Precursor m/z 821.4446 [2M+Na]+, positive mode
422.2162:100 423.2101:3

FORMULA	C21H29N5O3
INSTRUMENT	Bruker timsTOF Pro 2
COLLISION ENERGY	60 eV
CCS	269.7
